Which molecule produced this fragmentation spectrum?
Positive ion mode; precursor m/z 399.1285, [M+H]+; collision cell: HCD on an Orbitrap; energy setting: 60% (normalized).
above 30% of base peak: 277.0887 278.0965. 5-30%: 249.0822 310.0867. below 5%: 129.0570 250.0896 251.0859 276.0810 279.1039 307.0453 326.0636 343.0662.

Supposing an [M+H]+ ion, M works out to 399.1285 - 1.0073 = 398.1212 Da.
Mass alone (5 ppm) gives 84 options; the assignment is C20H19FN4O2S, error -0.1 ppm, RDBE 13.
Going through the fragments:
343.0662 C16H12FN4O2S+, loss of butene (C4H8)
307.0453 C16H8FN4S+, loss of C4H12O2
277.0887 C16H10FN4+, loss of C4H10O2S
Superclass/class: Organoheterocyclic compounds > Quinolines and derivatives > Aminoquinolines and derivatives
Conclusion: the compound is CC(C)(C)S(=O)(=O)c1ccc2nccc(Nc3n[nH]c4ccc(F)cc34)c2c1, formula C20H19FN4O2S.
